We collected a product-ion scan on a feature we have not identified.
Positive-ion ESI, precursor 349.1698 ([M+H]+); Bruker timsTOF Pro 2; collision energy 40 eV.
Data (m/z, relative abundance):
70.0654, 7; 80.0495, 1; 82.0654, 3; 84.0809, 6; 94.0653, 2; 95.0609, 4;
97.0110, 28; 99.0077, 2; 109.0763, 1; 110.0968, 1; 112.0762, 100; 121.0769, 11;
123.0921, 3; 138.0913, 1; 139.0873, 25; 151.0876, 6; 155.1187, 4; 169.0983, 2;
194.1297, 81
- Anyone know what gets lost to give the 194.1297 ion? C7H9NOS
- Which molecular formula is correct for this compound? C17H24N4O2S
- RDB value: 8
- Substructures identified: amide; tertiary amine; morpholine; thiophene; pyrazole
- Proposed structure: Cc1cnn(CC2CN(CC(=O)N(C)Cc3ccsc3)CCO2)c1
- Common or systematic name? N-methyl-2-{2-[(4-methyl-1H-pyrazol-1-yl)methyl]morpholin-4-yl}-N-[(thiophen-3-yl)methyl]acetamide
